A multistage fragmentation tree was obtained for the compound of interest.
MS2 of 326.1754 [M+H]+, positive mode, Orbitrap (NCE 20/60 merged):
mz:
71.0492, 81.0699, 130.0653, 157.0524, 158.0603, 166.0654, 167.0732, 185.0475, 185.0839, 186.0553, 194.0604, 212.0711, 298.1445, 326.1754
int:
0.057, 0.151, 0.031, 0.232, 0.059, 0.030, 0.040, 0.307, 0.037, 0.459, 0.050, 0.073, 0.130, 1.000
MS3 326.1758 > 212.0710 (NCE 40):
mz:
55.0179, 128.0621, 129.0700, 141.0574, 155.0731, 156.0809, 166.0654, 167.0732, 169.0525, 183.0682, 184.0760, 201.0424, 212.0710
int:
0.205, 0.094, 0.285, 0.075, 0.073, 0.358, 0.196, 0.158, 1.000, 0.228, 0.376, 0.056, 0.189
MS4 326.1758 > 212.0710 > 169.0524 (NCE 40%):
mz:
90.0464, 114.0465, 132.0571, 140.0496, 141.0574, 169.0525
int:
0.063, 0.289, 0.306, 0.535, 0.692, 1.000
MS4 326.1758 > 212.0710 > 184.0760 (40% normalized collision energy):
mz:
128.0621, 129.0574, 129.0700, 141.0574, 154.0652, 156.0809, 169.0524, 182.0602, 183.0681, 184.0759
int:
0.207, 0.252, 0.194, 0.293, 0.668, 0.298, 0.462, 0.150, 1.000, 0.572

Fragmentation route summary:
C20H24NO3+ -(C7H14O)-> C13H10NO2+ -(C2H3O)-> C11H7NO+
C20H24NO3+ -(C7H14O)-> C13H10NO2+ -(CO)-> C12H10NO+
1. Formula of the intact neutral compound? C20H23NO3
2. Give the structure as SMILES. COC1CCC(C(=O)c2ccc3nc4c(cc3c2)CCCO4)CC1
